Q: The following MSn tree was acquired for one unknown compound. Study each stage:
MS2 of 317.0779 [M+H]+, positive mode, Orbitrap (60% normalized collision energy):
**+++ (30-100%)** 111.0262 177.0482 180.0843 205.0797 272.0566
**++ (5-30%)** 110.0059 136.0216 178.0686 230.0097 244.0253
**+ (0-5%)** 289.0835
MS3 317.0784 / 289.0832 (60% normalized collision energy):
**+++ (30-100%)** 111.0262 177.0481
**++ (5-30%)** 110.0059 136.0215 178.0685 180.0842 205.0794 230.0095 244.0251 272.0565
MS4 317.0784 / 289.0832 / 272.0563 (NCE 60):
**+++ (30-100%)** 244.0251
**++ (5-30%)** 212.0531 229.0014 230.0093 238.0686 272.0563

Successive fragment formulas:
C16H17N2OS2+, minus CO gives C15H17N2S2+, minus H3N gives C15H14NS2+
formula: C16H16N2OS2
name: 12-methyl-14-(thiophen-2-yl)-8-thia-10,13-diazatricyclo[7.5.0.0,2,7]tetradeca-1(9),2(7),13-trien-11-one
smiles: CC1N=C(c2cccs2)c2c(sc3c2CCCC3)NC1=O
